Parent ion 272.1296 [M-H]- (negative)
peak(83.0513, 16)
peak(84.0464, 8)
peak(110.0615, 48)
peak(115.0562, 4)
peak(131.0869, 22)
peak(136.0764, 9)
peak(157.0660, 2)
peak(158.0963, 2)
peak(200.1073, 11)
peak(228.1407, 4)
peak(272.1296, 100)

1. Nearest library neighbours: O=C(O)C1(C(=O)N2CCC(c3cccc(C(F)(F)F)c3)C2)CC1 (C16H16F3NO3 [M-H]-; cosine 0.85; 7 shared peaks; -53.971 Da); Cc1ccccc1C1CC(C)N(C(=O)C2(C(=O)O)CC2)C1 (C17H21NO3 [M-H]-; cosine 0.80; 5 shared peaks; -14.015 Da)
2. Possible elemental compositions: C16H19NO3 (+1.4 ppm), C14H21F2NS (+2.2 ppm), C11H19F4NO2 (+6.2 ppm); 13 CHNOPSFCl formulas within 10 ppm
3. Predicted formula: C16H19NO3
4. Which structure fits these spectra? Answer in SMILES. C1CC(c2ccccc2C)N(C(=O)C2CC2C(=O)O)C1
5. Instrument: Bruker timsTOF Pro 2
6. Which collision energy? stepped 20/40/60 eV
7. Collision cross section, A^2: 166.5
